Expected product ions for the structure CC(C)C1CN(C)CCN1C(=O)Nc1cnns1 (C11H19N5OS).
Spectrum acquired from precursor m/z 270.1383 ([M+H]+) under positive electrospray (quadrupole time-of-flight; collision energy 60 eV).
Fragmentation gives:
strong (>30%): 71.9905 85.9697 113.0715 127.9917
medium (5-30%): 70.0288 82.0661 84.0809 85.0768 87.0920 96.0802 98.0844 98.0967 100.1123 127.0874
weak (<5%): 99.0926 102.0360
Collision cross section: 165.0
